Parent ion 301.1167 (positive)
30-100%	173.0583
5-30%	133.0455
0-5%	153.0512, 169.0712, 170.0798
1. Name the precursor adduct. [M+H]+
2. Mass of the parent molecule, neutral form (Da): 300.1086
3. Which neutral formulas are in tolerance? C10H25N2O2PS2 (-0.3 ppm), C10H17N6O3P (-1.8 ppm), C14H15F3N2O2 (+2.9 ppm); 42 CHNOPSFCl formulas within 10 ppm
4. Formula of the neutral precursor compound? C14H15F3N2O2
5. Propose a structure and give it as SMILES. Cc1cc(C(F)(F)F)ccc1CNC(=O)C1CNC(=O)C1
6. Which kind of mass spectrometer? Bruker timsTOF Pro 2
7. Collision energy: 40 eV
8. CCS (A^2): 175.4
